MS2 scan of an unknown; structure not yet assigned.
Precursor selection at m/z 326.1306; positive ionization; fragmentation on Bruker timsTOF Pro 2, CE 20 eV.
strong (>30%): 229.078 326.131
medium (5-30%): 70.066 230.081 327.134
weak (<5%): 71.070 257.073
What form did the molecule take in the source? [M+H]+
Calc. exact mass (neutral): 325.1227
Interpret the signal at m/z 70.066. C4H8N+
Proposed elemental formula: C18H16FN3O2
Q: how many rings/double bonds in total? 12
Does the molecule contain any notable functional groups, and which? amide; secondary amine; benzene ring; pyrrolidine; aryl fluoride
Propose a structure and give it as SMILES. O=C(Nc1ccc2nc(-c3ccc(F)cc3)oc2c1)C1CCCN1
Name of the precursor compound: N-[2-(4-fluorophenyl)-1,3-benzoxazol-6-yl]pyrrolidine-2-carboxamide
